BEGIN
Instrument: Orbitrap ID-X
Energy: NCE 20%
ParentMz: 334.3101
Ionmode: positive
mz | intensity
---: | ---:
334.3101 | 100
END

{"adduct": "[M]+", "formula": "C22H40NO+", "class": "Benzenoids / Phenol ethers", "name": "Domiphen", "smiles": "CCCCCCCCCCCC[N+](C)(C)CCOc1ccccc1"}
